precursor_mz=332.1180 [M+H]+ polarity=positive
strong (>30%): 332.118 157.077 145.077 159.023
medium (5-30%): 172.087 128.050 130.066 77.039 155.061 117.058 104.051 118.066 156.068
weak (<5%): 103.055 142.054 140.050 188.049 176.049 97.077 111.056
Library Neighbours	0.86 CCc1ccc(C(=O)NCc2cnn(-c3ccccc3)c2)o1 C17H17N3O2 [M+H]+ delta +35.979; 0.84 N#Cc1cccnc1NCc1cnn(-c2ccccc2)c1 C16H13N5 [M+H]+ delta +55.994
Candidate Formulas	C15H23ClNO3P (+1.0 ppm), C15H17N5O2S (+1.3 ppm), C13H22N3O3PS (-3.7 ppm), C12H15F2N5O4 (+4.6 ppm), C11H23ClFN3O3S (-7.7 ppm); 58 CHNOPSFCl formulas within 10 ppm
Formula	C15H17N5O2S
Precursor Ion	C15H18N5O2S+
Fragments	172.087 C10H10N3+, 157.077 C10H9N2+, 145.077 C9H9N2+, 128.050 C9H6N+, 77.039 C6H5+
Rdbe	10
Smiles	c1ccccc1-n1cc(CNS(=O)(=O)c2c(C)n[nH]c2C)cn1
Instrument	Bruker timsTOF Pro 2
Collision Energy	stepped 20/40/60 eV
Ccs	181.6
